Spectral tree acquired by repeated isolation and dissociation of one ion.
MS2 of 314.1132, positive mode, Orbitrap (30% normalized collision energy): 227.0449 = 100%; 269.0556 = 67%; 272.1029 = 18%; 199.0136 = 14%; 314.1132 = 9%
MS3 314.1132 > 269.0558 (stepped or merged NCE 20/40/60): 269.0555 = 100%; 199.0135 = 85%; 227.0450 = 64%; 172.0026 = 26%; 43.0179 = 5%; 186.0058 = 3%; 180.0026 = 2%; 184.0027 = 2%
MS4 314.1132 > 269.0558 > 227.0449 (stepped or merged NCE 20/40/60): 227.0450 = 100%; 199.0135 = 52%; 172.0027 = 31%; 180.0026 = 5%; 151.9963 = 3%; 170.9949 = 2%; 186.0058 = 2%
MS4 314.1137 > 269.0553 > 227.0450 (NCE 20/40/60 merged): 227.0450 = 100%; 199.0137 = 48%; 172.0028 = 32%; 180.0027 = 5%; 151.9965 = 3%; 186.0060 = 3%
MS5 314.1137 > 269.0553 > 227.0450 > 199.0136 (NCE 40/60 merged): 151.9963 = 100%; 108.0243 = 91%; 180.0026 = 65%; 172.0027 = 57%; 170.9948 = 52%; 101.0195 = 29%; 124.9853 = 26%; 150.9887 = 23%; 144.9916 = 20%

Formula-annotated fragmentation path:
C14H18F2N3OS+ -(C2H7N)-> C12H11F2N2OS+ -(C2H2O)-> C10H9F2N2S+ -(C2H4)-> C8H5F2N2S+
Which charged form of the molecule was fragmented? [M+H]+
Give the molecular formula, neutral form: C14H17F2N3OS
Molecular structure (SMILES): CC(=O)N(CCCN(C)C)c1nc2c(F)cc(F)cc2s1
